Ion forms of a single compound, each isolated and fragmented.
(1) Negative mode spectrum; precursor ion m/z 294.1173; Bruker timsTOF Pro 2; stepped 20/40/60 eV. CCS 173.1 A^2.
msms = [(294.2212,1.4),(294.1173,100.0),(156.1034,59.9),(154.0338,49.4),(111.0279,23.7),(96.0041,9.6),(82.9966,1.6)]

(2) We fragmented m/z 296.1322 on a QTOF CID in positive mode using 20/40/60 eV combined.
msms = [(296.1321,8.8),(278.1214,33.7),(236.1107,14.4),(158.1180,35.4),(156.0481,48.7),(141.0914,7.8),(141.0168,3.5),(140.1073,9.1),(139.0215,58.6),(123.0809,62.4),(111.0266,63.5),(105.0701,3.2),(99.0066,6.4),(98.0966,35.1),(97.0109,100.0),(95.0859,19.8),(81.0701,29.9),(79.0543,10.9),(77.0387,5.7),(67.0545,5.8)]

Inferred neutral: 295.1246 from 294.1173 as [M-H]-, 295.1249 from 296.1322 as [M+H]+
{"formula": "C15H21NO3S", "fragments": "from the [M-H]- precursor, 156.1034 C8H14NO2-; 154.0338 C7H8NOS-; 111.0279 C6H7S-; 96.0041 C5H4S-", "smiles": "O=C(O)CC1(NC(=O)CCc2ccsc2)CCCCC1"}
